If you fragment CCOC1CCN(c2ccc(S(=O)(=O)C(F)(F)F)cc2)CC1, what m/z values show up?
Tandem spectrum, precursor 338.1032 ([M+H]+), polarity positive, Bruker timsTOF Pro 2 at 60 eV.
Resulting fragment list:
small peaks, <5% at m/z 76.031 78.047 130.065 131.073 238.015.
mid-size peaks, 5-30% at m/z 104.050 159.105 205.147.
big peaks, >30% at m/z 105.058.
CCS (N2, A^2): 177.5
